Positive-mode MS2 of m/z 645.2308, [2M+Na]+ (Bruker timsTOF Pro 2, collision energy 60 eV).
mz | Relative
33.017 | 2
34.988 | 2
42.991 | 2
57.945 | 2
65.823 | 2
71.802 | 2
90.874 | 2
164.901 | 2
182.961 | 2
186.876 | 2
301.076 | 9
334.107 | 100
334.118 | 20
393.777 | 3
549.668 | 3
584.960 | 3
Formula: C16H17N5S
Smiles: Cc1nc(CN2CCn3c(nnc3-c3ccccc3)C2)cs1
Name: 2-methyl-4-({3-phenyl-5H,6H,7H,8H-[1,2,4]triazolo[4,3-a]pyrazin-7-yl}methyl)-1,3-thiazole
